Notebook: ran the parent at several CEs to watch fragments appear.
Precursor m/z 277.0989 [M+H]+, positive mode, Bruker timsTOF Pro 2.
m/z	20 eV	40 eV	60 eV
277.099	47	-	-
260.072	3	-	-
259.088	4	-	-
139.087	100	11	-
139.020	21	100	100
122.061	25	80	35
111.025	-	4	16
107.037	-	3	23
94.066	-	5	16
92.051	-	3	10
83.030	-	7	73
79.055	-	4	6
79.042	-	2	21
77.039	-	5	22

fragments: 139.020 C7H4FO2+, 111.025 C6H4FO+, 83.030 C5H4F+
formula: C14H13FN2O3
smiles: COc1cccc(CNC(=O)c2c(O)cccc2F)n1
name: 2-fluoro-6-hydroxy-N-[(6-methoxypyridin-2-yl)methyl]benzamide
